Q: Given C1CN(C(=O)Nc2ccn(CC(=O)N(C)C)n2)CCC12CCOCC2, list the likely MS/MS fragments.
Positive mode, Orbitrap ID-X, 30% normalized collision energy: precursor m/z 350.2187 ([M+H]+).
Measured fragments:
30-100%: 156.138, 195.087
5-30%: 159.117, 350.218
0-5%: 167.056, 221.067
